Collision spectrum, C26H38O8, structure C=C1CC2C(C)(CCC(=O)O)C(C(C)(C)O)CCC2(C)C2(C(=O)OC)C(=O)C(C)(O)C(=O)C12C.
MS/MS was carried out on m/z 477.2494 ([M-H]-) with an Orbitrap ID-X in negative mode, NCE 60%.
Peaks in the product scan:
329.1737 100 C20H25O4-
123.0447 42 C7H7O2-
57.0341 42 C3H5O-
136.0525 29 C8H8O2-
149.0602 28 C9H9O2-
59.0134 24 C2H3O2-
181.0500 24 C9H9O4-
109.0654 19 C7H9O-
313.1427 19 C19H21O4-
121.0653 18 C8H9O-
165.0550 16 C9H9O3-
206.0571 16 C11H10O4-
149.0239 16 C8H5O3-
164.0475 15 C9H8O3-
107.0497 15 C7H7O-
150.0315 15 C8H6O3-
273.1842 14 C18H25O2-
208.0731 13 C11H12O4-
99.0083 13 C4H3O3-
207.0651 13 C11H11O4-
